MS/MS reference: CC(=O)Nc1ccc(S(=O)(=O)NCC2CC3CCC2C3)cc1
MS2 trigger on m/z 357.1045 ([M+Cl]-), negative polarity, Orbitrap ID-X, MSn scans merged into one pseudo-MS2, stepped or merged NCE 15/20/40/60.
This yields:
mass/charge: 92.0506 133.0534 134.0249 134.0610 149.0479 197.0149 321.1274 357.1037
height: 26 100 11 52 20 7 83 31
